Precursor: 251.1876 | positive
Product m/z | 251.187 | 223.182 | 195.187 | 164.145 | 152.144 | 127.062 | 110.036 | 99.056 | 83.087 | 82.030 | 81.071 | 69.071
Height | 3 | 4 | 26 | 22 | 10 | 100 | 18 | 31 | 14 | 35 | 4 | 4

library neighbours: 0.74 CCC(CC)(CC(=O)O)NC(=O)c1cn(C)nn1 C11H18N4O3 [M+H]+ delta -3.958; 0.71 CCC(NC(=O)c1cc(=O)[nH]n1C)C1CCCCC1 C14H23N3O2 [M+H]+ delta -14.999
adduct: [M+H]+
candidate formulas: C10H23FN4O2 (-0.7 ppm), C13H22N4O (+3.8 ppm), C12H26O5 (+9.2 ppm), C10H26N4OS (-9.6 ppm); 6 CHNOPSFCl formulas within 10 ppm
formula: C13H22N4O
fragments: 152.144 C10H18N+, 127.062 C4H7N4O+, 110.036 C4H4N3O+, 83.087 C6H11+, 82.030 C4H4NO+, 81.071 C6H9+, 69.071 C5H9+
groups: amide
smiles: CCCCC1CCCC1NC(=O)c1cn(C)nn1
instrument: Bruker timsTOF Pro 2
collision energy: 20 eV
ccs: 164.4
